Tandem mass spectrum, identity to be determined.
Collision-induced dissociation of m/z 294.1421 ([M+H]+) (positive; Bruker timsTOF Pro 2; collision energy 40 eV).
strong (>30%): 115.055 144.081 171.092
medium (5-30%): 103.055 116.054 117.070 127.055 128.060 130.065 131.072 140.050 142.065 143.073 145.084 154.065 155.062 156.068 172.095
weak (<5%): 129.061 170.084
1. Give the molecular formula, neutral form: C15H17F2N3O
2. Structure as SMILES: Cn1nccc1-c1ccccc1CN1CC(O)(C(F)F)C1
